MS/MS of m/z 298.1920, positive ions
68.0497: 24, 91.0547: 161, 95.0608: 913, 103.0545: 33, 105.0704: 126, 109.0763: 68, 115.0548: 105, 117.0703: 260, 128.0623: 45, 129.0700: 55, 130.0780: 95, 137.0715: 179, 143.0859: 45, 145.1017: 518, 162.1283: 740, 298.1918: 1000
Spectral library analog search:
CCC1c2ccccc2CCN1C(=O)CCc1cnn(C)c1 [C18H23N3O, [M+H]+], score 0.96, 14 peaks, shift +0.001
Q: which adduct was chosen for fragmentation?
[M+H]+
Neutral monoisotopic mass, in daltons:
297.1841
What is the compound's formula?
C18H23N3O
Degree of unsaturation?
9
What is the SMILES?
c1cccc2c1C(C)(C)N(C(=O)CCc1cnn(C)c1)CC2
Instrument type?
Bruker timsTOF Pro 2
Which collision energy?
stepped 20/40/60 eV
CCS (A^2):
181.0
